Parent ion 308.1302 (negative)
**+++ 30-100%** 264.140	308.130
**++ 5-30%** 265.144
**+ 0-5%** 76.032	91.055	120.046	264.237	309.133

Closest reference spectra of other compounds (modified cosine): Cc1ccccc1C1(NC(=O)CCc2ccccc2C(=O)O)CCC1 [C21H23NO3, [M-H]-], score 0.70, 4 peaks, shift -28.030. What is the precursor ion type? [M-H]-. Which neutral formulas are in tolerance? C10H21FN5O3P (+2.8 ppm), C19H19NO3 (+3.2 ppm), C12H24FN3OS2 (+9.7 ppm); 30 CHNOPSFCl formulas within 10 ppm. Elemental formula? C19H19NO3. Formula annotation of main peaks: 264.140 C18H18NO-. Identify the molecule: 4-[(1-cyclopropyl-2-phenylethyl)carbamoyl]benzoic acid. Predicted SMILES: O=C(O)c1ccc(C(=O)NC(Cc2ccccc2)C2CC2)cc1. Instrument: Bruker timsTOF Pro 2. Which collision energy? stepped 20/40/60 eV. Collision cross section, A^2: 189.8.
